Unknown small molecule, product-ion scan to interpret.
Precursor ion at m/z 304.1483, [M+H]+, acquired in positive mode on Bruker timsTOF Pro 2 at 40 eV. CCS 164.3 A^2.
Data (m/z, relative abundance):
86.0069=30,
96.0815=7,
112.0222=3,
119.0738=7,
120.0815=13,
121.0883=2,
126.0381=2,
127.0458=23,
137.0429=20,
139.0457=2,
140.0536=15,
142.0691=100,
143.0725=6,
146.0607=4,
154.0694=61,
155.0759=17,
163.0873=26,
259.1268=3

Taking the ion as [M+H]+, the neutral mass is 304.1483 - 1.0073 = 303.1410 Da.
Against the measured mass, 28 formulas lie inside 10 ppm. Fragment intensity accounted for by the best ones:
C16H21N3OS +1.6 ppm, 83%
C13H22FN3O2S -2.2 ppm, 82%
C9H18FN9S +6.7 ppm, 74%
C13H25N3OS2 -9.5 ppm, 74%
Given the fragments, C16H21N3OS is the most plausible formula (+1.6 ppm; RDBE 8).
Here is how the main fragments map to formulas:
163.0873 C9H11N2O+, loss of C7H11NS
154.0694 C8H12NS+, loss of C8H10N2O
142.0691 C7H12NS+, loss of C9H10N2O
140.0536 C7H10NS+, loss of C9H12N2O
137.0429 C8H9S+, loss of C8H13N3O
127.0458 C6H9NS+, loss of C10H13N2O
86.0069 C3H4NS+, loss of C13H18N2O
Substructures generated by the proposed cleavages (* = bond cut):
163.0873 *CNc1ccc(CC(N)=O)cc1
154.0694 *Cc1cnc(C(C)(C)C)s1
142.0691 *c1cnc(C(C)(C)C)s1
140.0536 *c1cnc(C(C)(C)C)s1
Output: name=2-(4-{[(2-tert-butyl-1,3-thiazol-5-yl)methyl]amino}phenyl)acetamide; formula=C16H21N3OS; smiles=CC(C)(C)c1ncc(CNc2ccc(CC(N)=O)cc2)s1
